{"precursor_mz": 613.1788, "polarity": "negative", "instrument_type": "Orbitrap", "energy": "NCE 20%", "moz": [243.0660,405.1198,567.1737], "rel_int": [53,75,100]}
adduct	[M+HCOO]-
candidate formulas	C26H32O14 (+2.4 ppm), C33H38Cl2S2 (+2.5 ppm), C20H31ClF6N6O2S (-2.8 ppm), C27H33FO10S (+4.8 ppm); 336 CHNOPSFCl formulas within 5 ppm
formula	C26H32O14
fragments	567.1737 C26H31O14-; 405.1198 C20H21O9-; 243.0660 C14H11O4-
class	Stilbenes / Stilbene glycosides
np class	Shikimates and Phenylpropanoids > Stilbenoids > Monomeric stilbenes
groups	phenol; alcohol; glycoside; benzene ring
smiles	c1cc(OC2OC(CO)C(O)C(O)C2O)cc(O)c1C=Cc1cc(O)cc(OC2OC(CO)C(O)C(O)C2O)c1
name	Mulberroside A
reported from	Morus alba, Morus nigra and 1 more
